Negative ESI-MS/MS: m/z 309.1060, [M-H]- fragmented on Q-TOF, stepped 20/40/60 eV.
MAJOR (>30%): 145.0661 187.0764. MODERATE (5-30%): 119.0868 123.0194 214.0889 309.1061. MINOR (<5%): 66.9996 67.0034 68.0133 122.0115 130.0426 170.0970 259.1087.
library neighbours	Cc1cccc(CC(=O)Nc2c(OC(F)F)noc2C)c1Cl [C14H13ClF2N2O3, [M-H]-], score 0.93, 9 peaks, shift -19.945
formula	C15H16F2N2O3
fragments	145.0661 C10H9O-; 123.0194 C5H3N2O2-; 122.0115 C5H2N2O2-; 119.0868 C9H11-; 66.9996 CHF2O-
smiles	Cc1ccc(C)c(CC(=O)Nc2c(OC(F)F)noc2C)c1
